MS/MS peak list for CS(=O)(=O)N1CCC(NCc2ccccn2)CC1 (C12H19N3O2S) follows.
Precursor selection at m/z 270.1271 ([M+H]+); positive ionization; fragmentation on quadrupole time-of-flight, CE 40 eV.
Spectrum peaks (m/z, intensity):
- DOMINANT [over 30%]: 84.081 [C5H10N+],92.050 [C6H6N+]
- INTERMEDIATE [5 to 30%]: 82.065 [C5H8N+],83.073 [C5H9N+],108.012 [C2H6NO2S+],109.077 [C6H9N2+],121.076 [C7H9N2+],162.059 [C6H12NO2S+]
- MINOR [up to 5%]: 80.050 [C5H6N+]
Ion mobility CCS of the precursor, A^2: 154.4
